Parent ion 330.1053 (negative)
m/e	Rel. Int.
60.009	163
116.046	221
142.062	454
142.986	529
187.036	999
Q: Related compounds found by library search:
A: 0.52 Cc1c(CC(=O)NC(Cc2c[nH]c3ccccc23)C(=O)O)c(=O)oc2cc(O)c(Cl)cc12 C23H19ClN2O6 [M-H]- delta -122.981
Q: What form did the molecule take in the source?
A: [M-H]-
Q: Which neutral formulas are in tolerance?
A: C12H15F6N3O (+1.9 ppm), C10H12F3N9O (+2.7 ppm), C9H17ClF3N7O (-2.9 ppm), C12H21N5O2S2 (-3.3 ppm), C11H21Cl2F2N5 (-4.9 ppm); 33 CHNOPSFCl formulas within 5 ppm
Q: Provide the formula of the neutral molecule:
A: C12H21N5O2S2
Q: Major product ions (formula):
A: 187.036 C7H11N2S2-, 142.986 C5H5NS2-, 142.062 C5H8N3O2-, 116.046 C3H6N3O2-
Q: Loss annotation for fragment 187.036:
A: C5H9N3O2
Q: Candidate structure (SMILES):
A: CNC(=C[N+](=O)[O-])NCCSCc1csc(CN(C)C)n1
Q: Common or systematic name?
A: Axid Ar
Q: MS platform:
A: Orbitrap ID-X
Q: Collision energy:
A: NCE 30%
